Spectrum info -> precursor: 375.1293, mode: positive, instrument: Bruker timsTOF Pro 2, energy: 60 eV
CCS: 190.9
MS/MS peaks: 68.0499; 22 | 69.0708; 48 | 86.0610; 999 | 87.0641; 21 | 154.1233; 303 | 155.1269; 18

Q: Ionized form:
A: [M+H]+
Q: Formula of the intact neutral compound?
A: C17H21ClF2N2O3
Q: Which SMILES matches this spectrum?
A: O=C(Nc1ccc(OC(F)F)c(Cl)c1)C1COCCN1CC1CCC1
Q: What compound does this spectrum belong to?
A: N-[3-chloro-4-(difluoromethoxy)phenyl]-4-(cyclobutylmethyl)morpholine-3-carboxamide
